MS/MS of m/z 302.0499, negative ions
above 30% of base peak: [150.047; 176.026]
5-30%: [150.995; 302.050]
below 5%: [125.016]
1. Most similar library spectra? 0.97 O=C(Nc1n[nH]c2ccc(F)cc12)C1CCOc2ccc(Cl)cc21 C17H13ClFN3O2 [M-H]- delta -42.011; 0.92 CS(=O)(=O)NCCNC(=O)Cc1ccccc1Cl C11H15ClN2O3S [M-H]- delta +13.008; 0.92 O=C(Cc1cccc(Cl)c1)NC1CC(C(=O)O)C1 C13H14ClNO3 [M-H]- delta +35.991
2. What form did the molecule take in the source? [M-H]-
3. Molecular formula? C15H11ClFN3O
4. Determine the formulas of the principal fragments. 176.026 C8H3FN3O-, 150.995 C8H4ClO-, 150.047 C7H5FN3-
5. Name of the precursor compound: EDJ-MED-c8e7a002-13
6. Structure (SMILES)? O=C(Cc1cccc(Cl)c1)Nc1n[nH]c2cccc(F)c12
7. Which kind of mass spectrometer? Orbitrap ID-X
8. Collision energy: NCE 30
